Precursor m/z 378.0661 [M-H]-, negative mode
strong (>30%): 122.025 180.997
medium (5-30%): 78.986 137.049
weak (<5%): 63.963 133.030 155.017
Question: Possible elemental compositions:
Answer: C13H13F4N5O2S (+2.0 ppm), C17H17NO7S (+2.1 ppm), C15H14FN5O4S (-4.4 ppm), C10H18FNO13 (-7.5 ppm), C25H14ClNO (-8.0 ppm); 150 CHNOPSFCl formulas within 10 ppm
Question: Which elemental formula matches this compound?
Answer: C17H17NO7S
Question: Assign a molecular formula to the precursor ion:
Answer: C17H16NO7S-
Question: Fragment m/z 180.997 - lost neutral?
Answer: C9H11NO4
Question: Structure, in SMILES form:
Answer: COc1cc(NC(=O)c2ccccc2S(C)(=O)=O)c(C(=O)O)cc1OC
Question: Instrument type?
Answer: Bruker timsTOF Pro 2
Question: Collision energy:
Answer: 40 eV
Question: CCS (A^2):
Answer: 189.3
